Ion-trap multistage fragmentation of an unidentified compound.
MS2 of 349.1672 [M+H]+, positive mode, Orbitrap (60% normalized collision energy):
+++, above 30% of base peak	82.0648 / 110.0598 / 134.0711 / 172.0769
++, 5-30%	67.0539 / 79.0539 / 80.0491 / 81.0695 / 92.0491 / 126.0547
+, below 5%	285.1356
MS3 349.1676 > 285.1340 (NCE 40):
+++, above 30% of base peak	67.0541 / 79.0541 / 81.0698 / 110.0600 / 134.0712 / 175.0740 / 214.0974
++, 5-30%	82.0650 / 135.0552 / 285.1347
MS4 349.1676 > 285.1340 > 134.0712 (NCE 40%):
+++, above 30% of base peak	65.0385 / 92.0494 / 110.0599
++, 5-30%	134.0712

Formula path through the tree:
C17H22FN4O3+ -(C2H5FO)-> C15H17N4O2+ -(C8H9NO2)-> C7H8N3+
{"formula": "C17H21FN4O3", "smiles": "Cc1cccc(-c2noc(CC3CCN(C(=O)OCCF)CC3)n2)n1"}
